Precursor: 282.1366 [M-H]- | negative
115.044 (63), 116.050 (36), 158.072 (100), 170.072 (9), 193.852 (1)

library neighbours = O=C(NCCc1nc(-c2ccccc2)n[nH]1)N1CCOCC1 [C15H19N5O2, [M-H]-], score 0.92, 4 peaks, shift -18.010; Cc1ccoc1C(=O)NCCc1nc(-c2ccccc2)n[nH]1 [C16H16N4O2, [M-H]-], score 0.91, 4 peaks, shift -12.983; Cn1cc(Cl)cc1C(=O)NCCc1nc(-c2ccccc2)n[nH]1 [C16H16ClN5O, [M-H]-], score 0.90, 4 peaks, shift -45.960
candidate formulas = C7H19ClFN9 (+1.0 ppm), C15H17N5O (+2.0 ppm), C12H18FN5O2 (-2.0 ppm), C15H25NS2 (+3.7 ppm), C10H17F4N5 (+6.6 ppm); 17 CHNOPSFCl formulas within 10 ppm
formula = C15H17N5O
precursor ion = C15H16N5O-
fragments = 170.072 C10H8N3-; 158.072 C9H8N3-
smiles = CC(C)(C#N)C(=O)NCCc1nc(-c2ccccc2)n[nH]1
instrument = Bruker timsTOF Pro 2
collision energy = 60 eV
ccs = 172.5
